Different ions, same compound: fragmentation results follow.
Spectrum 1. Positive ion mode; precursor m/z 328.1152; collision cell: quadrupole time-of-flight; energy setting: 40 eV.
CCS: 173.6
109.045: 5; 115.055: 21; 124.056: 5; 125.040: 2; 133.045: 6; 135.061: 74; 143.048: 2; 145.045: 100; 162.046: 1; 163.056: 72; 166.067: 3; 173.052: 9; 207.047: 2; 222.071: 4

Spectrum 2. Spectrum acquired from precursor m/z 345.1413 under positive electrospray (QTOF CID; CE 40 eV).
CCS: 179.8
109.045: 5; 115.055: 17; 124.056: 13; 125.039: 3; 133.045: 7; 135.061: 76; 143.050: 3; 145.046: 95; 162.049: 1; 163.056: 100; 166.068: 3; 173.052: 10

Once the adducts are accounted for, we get 344.1345 from 328.1152 as [M+H-NH3]+, 344.1340 from 345.1413 as [M+H]+.
Identify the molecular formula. C19H18F2N2O2
Major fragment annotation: from the [M+H]+ precursor, 135.061 C9H8F+, 133.045 C9H6F+, 115.055 C9H7+, 109.045 C7H6F+
SMILES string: NC(=O)CCN(C(=O)C1CC1c1ccc(F)cc1)c1ccc(F)cc1
